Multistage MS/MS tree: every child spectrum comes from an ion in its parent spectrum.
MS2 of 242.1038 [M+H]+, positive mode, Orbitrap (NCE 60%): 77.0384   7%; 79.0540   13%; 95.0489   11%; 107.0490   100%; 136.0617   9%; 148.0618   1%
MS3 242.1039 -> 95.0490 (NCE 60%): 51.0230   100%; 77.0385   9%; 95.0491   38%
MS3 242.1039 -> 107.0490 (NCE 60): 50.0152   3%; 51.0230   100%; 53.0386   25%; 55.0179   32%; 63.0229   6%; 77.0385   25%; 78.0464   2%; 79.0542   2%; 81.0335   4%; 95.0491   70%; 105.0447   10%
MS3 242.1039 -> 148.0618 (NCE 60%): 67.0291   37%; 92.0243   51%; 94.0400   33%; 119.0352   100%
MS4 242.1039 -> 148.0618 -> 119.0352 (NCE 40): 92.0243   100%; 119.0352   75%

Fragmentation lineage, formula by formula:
C12H12N5O+ -(C6H5N5)-> C6H7O+
C12H12N5O+ -(C5H5N5)-> C7H7O+
C12H12N5O+ -(C6H6O)-> C6H6N5+ -(CH3N)-> C5H3N4+
formula: C12H11N5O
smiles: Oc1cccc(CNc2ncnc3nc[nH]c23)c1
name: 3-[(9H-purin-6-ylamino)methyl]phenol
